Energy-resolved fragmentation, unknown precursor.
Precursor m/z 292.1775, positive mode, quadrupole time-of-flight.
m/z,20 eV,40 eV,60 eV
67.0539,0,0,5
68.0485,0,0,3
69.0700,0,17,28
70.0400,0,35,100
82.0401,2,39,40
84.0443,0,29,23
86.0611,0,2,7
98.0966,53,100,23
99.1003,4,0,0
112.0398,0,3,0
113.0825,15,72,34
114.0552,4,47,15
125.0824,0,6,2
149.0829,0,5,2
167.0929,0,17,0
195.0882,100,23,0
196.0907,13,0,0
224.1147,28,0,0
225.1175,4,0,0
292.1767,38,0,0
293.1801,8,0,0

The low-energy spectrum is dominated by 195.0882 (C8H11N4O2+), the high-energy spectrum by 70.0400 (C2H4N3+).
{"adduct": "[M+H]+", "formula": "C14H21N5O2", "name": "1-cyclopentyl-N-methyl-5-oxo-N-[(4H-1,2,4-triazol-3-yl)methyl]pyrrolidine-3-carboxamide", "smiles": "CN(Cc1nnc[nH]1)C(=O)C1CC(=O)N(C2CCCC2)C1"}
